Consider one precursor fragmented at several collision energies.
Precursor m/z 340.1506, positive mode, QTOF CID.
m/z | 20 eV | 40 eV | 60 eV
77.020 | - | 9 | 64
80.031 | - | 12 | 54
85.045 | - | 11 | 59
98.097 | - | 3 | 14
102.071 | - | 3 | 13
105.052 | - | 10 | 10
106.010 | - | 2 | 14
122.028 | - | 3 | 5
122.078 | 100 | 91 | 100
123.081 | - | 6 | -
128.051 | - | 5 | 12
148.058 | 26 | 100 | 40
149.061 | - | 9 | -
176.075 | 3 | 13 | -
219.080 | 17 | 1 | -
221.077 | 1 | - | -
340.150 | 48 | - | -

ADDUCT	[M+H]+
FRAGMENTS	219.080 C8H15N2O3S+, 176.075 C7H14NO2S+, 148.058 C6H8F2NO+, 122.078 C5H10F2N+, 106.010 C3H2F2NO+, 105.052 C5H7F2+, 102.071 C5H9FN+, 98.097 C6H12N+
FORMULA	C13H23F2N3O3S
SMILES	CS(=O)(=O)N1CCC(CNC(=O)N2CCCC2C(F)F)CC1
